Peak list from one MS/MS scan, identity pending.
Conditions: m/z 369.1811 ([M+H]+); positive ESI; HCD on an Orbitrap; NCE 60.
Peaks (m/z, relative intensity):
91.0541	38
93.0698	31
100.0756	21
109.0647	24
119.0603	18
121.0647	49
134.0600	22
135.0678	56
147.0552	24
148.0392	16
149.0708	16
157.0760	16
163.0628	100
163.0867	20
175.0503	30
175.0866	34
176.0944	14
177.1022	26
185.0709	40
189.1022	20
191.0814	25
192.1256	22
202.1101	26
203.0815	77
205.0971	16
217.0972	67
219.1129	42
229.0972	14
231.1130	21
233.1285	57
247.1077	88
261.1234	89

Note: [M+H]+ assumed; M = 369.1811 - 1.0073 = 368.1738 Da.
We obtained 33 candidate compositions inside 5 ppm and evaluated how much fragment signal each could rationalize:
C21H24N2O4 +0.6 ppm, 100%
C15H25N6O3P +3.4 ppm, 100%
C14H21FN8O3 +4.8 ppm, 100%
Candidate C21H24N2O4 preferred (+0.6 ppm, RDBE 11); candidates such as C15H25N6O3P achieve the same coverage only with more heteroatom kinds.
Product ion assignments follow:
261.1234 C14H17N2O3+, loss of C7H8O
247.1077 C13H15N2O3+, loss of C8H10O
217.0972 C12H13N2O2+, loss of C9H12O2
203.0815 C11H11N2O2+, loss of C10H14O2
163.0628 C9H9NO2+, loss of C12H16NO2
Which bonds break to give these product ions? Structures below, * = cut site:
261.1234 *CC(=O)Nc1ccc(N2CCCCC2=O)c(OC)c1
247.1077 *C(=O)Nc1ccc(N2CCCCC2=O)c(OC)c1
217.0972 *Nc1ccc(N2CCCCC2=O)c(OC)c1
203.0815 *Nc1ccc(N2CCCCC2=O)c(O*)c1
Formula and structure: C21H24N2O4; c1(OC)cc(NC(=O)COc2cccc(C)c2)ccc1N1CCCCC1=O
